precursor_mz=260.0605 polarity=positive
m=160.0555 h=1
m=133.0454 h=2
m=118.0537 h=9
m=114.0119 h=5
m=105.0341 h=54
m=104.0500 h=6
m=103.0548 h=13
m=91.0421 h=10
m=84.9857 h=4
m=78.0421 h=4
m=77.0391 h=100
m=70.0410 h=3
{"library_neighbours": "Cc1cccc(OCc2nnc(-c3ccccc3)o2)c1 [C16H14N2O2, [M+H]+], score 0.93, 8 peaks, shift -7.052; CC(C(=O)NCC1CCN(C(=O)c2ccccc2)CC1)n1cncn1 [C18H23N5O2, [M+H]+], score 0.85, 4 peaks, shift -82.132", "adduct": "[M+H]+", "formula": "C11H9N5OS", "name": "2-phenyl-5-[(4H-1,2,4-triazol-3-ylsulfanyl)methyl]-1,3,4-oxadiazole", "smiles": "c1ccc(-c2nnc(CSc3nnc[nH]3)o2)cc1", "instrument": "Bruker timsTOF Pro 2", "collision_energy": "60 eV", "ccs": "156.6"}
